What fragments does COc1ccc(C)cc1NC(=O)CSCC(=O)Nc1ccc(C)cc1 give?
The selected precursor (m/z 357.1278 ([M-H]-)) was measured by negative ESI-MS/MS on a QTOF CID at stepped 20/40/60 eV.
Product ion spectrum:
106.0663 (17)
121.0534 (30)
136.0763 (13)
144.0457 (38)
145.0530 (10)
148.0402 (5)
150.0377 (7)
158.0598 (2)
159.0330 (8)
160.0759 (4)
174.0563 (16)
178.0332 (76)
186.0558 (8)
208.0440 (20)
323.1413 (100)
357.1289 (16)
Collision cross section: 188.9
